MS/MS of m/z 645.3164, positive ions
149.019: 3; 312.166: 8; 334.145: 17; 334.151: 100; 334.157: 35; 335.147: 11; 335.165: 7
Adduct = [2M+Na]+
Formula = C18H21N3O2
Rdbe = 10
Instrument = Bruker timsTOF Pro 2
Collision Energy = 40 eV
Ccs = 249.6
